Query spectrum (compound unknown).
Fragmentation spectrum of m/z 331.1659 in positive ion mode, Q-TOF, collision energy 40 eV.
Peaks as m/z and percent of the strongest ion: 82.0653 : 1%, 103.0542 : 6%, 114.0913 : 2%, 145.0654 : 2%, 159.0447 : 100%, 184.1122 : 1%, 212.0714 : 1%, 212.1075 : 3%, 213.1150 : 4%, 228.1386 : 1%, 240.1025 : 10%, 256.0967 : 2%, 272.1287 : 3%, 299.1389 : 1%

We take [M+H]+, so the intact neutral weighs 331.1659 - 1.0073 = 330.1586 Da.
Within 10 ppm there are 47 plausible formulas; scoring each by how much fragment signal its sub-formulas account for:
C10H24ClFN6O3 +1.1 ppm, 89%
C9H24FN6O4P +1.7 ppm, 92%
C18H22N2O4 +2.0 ppm, 100%
Fragments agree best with C18H22N2O4, which has 9 rings plus double bonds and a +2.0 ppm error.
Assign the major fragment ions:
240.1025 C15H14NO2+, loss of C3H9NO2
213.1150 C14H15NO+, loss of C4H8NO3
212.1075 C14H14NO+, loss of C4H9NO3
159.0447 C10H7O2+, loss of C8H16N2O2
103.0542 C8H7+, loss of C10H16N2O4
Bond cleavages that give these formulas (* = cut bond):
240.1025 *CC1(*)CCCN1C(=O)c1cc2cccc(C)c2o1
159.0447 *C(=O)c1cc2cccc(C)c2o1
Result: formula C18H22N2O4, SMILES CNC(=O)C1(COC)CCCN1C(=O)c1cc2cccc(C)c2o1
